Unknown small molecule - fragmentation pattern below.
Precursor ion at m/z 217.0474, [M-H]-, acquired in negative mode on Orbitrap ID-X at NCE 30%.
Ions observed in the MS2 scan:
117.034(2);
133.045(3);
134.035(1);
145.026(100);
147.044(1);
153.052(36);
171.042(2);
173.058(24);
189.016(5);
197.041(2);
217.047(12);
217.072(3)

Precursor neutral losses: CO2 (carbon dioxide) to 173.058. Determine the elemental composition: C10H9F3O2. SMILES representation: O=C(O)CCc1ccc(C(F)(F)F)cc1.
